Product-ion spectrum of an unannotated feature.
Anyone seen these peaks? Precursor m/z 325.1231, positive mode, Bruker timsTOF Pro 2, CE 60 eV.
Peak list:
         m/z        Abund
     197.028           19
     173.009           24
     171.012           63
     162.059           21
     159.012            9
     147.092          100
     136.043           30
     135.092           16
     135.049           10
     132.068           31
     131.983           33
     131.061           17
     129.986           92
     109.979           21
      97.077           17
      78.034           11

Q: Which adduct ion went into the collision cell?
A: [M+H]+
Q: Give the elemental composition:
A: C15H18ClFN4O
Q: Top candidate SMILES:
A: Cc1[nH]c(C2CC(OC)CN2c2ncc(Cl)cc2F)nc1C
